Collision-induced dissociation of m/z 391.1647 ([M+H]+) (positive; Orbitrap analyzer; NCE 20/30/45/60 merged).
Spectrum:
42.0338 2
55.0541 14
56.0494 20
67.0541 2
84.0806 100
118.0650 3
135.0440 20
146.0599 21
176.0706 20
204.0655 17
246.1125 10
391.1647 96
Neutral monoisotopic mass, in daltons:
390.1580
PRECURSOR_FORMULA:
C23H23N2O4+
Which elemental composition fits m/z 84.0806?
C5H10N+
Which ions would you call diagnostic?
135.0440 = methylenedioxybenzyl or methoxybenzoyl; 84.0806 = tetrahydropyridinium (piperidine type)
Based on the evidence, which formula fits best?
C23H22N2O4
Double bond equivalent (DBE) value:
14
Annotated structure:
O=C(Cc1ccc2c(c1)OCO2)N1CCC(Oc2cccc3cccnc23)CC1
